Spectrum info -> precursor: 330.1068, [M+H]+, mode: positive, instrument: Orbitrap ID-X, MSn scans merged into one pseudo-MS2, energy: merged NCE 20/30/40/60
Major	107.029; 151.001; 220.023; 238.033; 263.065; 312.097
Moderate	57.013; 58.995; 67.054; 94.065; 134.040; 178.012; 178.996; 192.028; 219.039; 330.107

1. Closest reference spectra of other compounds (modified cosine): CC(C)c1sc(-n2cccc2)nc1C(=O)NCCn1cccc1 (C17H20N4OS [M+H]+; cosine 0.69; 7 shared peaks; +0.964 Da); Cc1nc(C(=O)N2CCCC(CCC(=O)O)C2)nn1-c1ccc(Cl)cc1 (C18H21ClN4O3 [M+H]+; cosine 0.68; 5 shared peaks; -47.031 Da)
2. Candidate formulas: C10H24N3O3PS2 (-0.4 ppm), C17H16FN3OS (-0.9 ppm), C13H19ClF3NO3 (-3.1 ppm), C19H17ClFNO (+3.8 ppm), C18H17FNO2P (+4.3 ppm); 31 CHNOPSFCl formulas within 5 ppm
3. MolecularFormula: C17H16FN3OS
4. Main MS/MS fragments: 312.097 C17H15FN3S+; 263.065 C13H12FN2OS+; 220.023 C11H7FNOS+
5. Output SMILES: C(CNC(=O)c1nc(C)sc1-c1ccc(F)cc1)n1cccc1
